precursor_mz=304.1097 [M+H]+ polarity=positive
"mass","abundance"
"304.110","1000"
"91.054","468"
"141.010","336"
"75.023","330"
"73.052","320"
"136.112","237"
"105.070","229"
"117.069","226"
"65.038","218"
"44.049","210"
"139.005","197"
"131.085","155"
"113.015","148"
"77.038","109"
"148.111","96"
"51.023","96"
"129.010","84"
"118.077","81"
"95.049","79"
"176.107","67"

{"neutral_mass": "303.1026", "candidate_formulas": "C17H18ClNO2 (-0.6 ppm), C13H16F3N3S (+2.4 ppm), C10H18ClN7S (-2.9 ppm), C11H18F4NO2P (+4.3 ppm), C14H19ClFNO3 (-4.4 ppm); 21 CHNOPSFCl formulas within 5 ppm", "formula": "C17H18ClNO2", "fragments": "141.010 C7H6ClO+; 136.112 C9H14N+; 91.054 C7H7+; 75.023 C6H3+; 73.052 C3H7NO+", "diagnostic_ions": "91.054 = benzyl/tropylium, 77.038 = phenyl", "smiles": "O=C(COc1ccc(Cl)cc1)NCCCc1ccccc1", "instrument": "Orbitrap ID-X, MSn scans merged into one pseudo-MS2", "collision_energy": "NCE 20/30/40/60 merged"}
